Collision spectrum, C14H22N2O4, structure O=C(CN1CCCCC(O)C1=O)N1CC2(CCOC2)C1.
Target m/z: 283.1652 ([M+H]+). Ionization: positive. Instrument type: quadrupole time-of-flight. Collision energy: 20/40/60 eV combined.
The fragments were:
**BIG PEAKS (above 30% of base peak)** 114.092 [C6H12NO+]	142.087 [C7H12NO2+]	170.082 [C8H12NO3+]
**MID-SIZE PEAKS (5-30%)** 70.066 [C4H8N+]	85.065 [C5H9O+]	162.066
